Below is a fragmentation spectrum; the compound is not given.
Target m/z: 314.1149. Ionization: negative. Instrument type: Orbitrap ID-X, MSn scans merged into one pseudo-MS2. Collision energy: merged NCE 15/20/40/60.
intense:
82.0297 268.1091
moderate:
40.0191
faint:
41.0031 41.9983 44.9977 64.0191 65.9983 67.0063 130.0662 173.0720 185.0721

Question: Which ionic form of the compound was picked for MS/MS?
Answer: [M+HCOO]-
Question: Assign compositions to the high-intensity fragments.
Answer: 268.1091 C15H14N3O2-, 82.0297 C4H4NO-, 41.0031 C2HO-, 40.0191 C2H2N-
Question: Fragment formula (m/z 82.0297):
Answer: C4H4NO-
Question: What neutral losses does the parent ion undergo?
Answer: CH2O2 (formic acid from the adduct) to 268.1091
Question: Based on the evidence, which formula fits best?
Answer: C15H15N3O2
Question: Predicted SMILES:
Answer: Cc1ccc2[nH]c(C(=O)NCc3cc(C)on3)cc2c1
